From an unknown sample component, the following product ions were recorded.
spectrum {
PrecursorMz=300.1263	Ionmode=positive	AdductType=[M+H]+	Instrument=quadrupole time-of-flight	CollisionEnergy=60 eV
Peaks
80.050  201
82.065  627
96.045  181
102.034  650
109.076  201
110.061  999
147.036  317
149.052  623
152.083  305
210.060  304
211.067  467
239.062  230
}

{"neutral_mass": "299.1182", "precursor_ion": "C15H15FN5O+", "fragments": "239.062 C14H8FN2O+, 152.083 C7H10N3O+, 149.052 C8H6FN2+, 147.036 C8H4FN2+, 102.034 C7H4N+", "formula": "C15H14FN5O", "rdbe": "11", "smiles": "N#Cc1ccc(N2CCC(c3cc(O)nc(N)n3)C2)c(F)c1"}
